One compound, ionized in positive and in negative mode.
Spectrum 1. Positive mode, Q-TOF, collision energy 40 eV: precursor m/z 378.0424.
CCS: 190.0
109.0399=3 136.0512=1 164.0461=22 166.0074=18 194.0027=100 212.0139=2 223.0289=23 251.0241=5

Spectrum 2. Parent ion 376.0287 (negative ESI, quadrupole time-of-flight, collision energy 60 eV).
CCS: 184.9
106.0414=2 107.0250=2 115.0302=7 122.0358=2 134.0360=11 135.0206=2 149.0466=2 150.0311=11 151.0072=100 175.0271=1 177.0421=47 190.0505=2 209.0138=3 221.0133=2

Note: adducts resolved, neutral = 377.0351 from 378.0424 as [M+H]+; 377.0360 from 376.0287 as [M-H]-.
{"formula": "C15H12ClN5O3S", "fragments": "from the [M-H]- precursor, 177.0421 C7H5N4O2-", "smiles": "Cc1nc2c(=O)[nH]c(SCC(=O)Nc3ccc(Cl)cc3)nc2nc1O", "name": "N-(4-chlorophenyl)-2-[(7-hydroxy-6-methyl-4-oxo-3,4-dihydropteridin-2-yl)sulfanyl]acetamide"}
